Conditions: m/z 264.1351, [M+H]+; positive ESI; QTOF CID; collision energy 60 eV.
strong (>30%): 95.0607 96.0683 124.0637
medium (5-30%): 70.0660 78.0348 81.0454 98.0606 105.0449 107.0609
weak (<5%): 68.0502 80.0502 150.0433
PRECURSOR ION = C13H18N3O3+
FORMULA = C13H17N3O3
NAME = (2R)-N-(2-methoxy-5-methylpyridin-3-yl)-6-oxopiperidine-2-carboxamide
SMILES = COc1ncc(C)cc1NC(=O)C1CCCC(=O)N1
